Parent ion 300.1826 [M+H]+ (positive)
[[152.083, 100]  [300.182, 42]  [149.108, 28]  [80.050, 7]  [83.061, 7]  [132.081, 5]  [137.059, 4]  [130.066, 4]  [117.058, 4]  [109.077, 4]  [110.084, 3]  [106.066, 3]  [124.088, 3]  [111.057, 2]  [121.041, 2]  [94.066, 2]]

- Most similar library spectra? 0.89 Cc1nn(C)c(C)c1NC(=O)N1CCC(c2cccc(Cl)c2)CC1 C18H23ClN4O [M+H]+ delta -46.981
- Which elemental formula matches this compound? C16H21N5O
- MS2 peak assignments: 152.083 C7H10N3O+, 149.108 C9H13N2+, 137.059 C6H7N3O+, 132.081 C9H10N+, 130.066 C9H8N+, 117.058 C8H7N+, 83.061 C4H7N2+, 80.050 C5H6N+
- Best-matching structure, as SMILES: c1cncc(C2CCCN2C(=O)Nc2c(C)nn(C)c2C)c1
- Instrument: Bruker timsTOF Pro 2
- Energy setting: stepped 20/40/60 eV
- CCS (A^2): 174.3
